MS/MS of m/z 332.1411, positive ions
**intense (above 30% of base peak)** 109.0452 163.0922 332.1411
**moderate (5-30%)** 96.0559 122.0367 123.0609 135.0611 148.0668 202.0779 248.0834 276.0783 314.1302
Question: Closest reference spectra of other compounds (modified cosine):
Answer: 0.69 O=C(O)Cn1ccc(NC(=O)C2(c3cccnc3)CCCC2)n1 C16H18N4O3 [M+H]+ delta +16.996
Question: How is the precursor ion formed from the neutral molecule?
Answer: [M+H]+
Question: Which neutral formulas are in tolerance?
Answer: C17H18FN3O3 (+1.8 ppm), C12H22ClN7S (-2.3 ppm), C17H21ClF3N (+7.1 ppm); 55 CHNOPSFCl formulas within 10 ppm
Question: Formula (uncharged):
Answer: C17H18FN3O3
Question: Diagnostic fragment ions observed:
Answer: 109.0452 = fluorobenzyl
Question: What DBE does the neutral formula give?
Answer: 10
Question: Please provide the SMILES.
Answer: CC1(C)CC1(C(=O)Nc1ccn(CC(=O)O)n1)c1ccc(F)cc1
Question: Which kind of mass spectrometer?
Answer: Bruker timsTOF Pro 2
Question: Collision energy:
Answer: stepped 20/40/60 eV
Question: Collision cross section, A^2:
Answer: 180.7
